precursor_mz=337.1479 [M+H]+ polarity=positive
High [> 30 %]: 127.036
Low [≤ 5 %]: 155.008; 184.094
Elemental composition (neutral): C16H18F2N4O2
Fragment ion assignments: 184.094 C10H12F2N+; 127.036 C7H5F2+
Precursor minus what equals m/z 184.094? C6H7N3O2
Structural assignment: Cc1noc(CCNC(=O)N(Cc2c(F)cccc2F)C2CC2)n1
Instrument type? Bruker timsTOF Pro 2
Collision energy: 40 eV
Collision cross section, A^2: 171.1
